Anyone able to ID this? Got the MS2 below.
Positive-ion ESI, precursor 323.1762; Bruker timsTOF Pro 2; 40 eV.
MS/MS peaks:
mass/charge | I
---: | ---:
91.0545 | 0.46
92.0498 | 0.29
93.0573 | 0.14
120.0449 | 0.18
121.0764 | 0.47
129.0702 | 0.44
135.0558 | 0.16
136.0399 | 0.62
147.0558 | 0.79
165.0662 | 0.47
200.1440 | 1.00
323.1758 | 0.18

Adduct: [M+H]+
Neutral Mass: 322.1681
Diagnostic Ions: 91.0545 = benzyl/tropylium
Formula: C20H22N2O2
Groups: carboxylic acid; tertiary amine; benzene ring; pyridine; pyrrolidine
Smiles: O=C(O)c1cccnc1CN1CC(c2ccccc2)C2(CCC2)C1
